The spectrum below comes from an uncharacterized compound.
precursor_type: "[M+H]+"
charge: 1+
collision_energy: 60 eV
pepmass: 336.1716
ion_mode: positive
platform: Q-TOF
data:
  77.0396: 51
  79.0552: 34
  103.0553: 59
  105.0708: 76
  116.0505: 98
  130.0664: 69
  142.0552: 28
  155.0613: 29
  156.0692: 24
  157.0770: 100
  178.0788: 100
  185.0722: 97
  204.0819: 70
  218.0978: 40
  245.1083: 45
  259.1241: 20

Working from [M+H]+: M = 336.1716 - 1.0073 = 335.1643 Da.
Formula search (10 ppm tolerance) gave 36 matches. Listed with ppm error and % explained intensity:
C20H21N3O2 +2.8 ppm, 97%
C13H18FN9O +7.4 ppm, 100%
C15H19F2N7 -8.0 ppm, 90%
Result: C20H21N3O2 (+2.8 ppm, RDBE 12). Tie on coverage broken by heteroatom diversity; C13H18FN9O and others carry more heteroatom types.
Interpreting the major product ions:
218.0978 C16H12N+, loss of C4H10N2O2
204.0819 C15H10N+, loss of C5H12N2O2
185.0722 C11H9N2O+, loss of C9H13NO
157.0770 C10H9N2+, loss of C10H13NO2
130.0664 C9H8N+, loss of C11H14N2O2
116.0505 C8H6N+, loss of C12H16N2O2
105.0708 C8H9+, loss of C12H13N3O2
103.0553 C8H7+, loss of C12H15N3O2
77.0396 C6H5+, loss of C14H17N3O2; phenyl
The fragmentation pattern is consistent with COCc1cccc(CNC(=O)c2ccc(-n3nccc3C)cc2)c1, formula C20H21N3O2.
